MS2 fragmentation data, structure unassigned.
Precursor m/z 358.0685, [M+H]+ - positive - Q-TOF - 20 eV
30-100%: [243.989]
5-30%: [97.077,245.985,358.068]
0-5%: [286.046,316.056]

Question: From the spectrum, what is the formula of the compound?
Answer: C17H15N3O2S2
Question: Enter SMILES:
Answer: c12ccccc1sc(-c1ccc(C(=O)N3CCNC(=O)CC3)s1)n2
